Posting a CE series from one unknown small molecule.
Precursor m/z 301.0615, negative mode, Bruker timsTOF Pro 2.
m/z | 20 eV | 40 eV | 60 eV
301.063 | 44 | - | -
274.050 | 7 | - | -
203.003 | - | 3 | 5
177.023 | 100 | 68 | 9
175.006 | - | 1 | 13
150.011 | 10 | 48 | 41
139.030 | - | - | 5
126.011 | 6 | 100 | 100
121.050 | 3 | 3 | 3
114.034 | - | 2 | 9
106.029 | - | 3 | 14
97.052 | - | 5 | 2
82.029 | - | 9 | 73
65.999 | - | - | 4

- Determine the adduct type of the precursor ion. [M-H]-
- Product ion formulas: 177.023 C9H6ClN2-; 175.006 C9H4ClN2-
- What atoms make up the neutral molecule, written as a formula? C13H11ClN6O
- SMILES: Cn1cnc(NC(=O)c2cnn(-c3ccc(Cl)cc3)c2)n1
